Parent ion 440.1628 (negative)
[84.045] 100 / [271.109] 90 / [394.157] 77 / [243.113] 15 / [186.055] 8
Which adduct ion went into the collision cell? [M+HCOO]-
Which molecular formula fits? C22H22FN3O3
Which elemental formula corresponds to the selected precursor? C23H23FN3O5-
What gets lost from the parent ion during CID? CH2O2 (formic acid from the adduct) to 394.157
Give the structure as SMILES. O=C(Nc1ccc(CN2CCCC2=O)cc1)C1CC(=O)N(c2ccccc2F)C1
Which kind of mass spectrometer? Orbitrap ID-X
Collision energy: NCE 15/20/60 merged
